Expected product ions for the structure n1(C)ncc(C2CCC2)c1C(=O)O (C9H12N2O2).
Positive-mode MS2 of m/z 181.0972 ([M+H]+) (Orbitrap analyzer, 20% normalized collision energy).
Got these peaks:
s (> 30 %)	181.097
m (5–30 %)	55.054, 153.066
w (≤ 5 %)	127.050
